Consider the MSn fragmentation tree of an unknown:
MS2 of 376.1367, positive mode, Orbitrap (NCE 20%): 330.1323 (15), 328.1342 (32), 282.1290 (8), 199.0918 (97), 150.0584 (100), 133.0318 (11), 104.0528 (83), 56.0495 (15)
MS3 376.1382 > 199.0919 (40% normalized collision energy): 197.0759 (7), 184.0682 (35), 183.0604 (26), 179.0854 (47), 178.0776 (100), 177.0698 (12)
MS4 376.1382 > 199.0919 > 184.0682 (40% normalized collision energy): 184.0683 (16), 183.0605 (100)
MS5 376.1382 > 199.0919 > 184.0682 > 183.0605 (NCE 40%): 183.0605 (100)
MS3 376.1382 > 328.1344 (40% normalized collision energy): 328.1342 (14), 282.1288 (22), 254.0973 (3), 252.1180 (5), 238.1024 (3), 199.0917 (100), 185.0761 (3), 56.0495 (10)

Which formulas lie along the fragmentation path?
C20H23FNO3S+ -(C6H11NO3S)-> C14H12F+ -(CH3)-> C13H9F+ -(H)-> C13H8F+
C20H23FNO3S+ -(CH4S)-> C19H19FNO3+
{"adduct": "[M+H]+", "formula": "C20H22FNO3S", "name": "Flurbiprofen L-methionine", "smiles": "C(CC(NC(=O)C(C)c1ccc(-c2ccccc2)c(F)c1)C(=O)O)SC"}
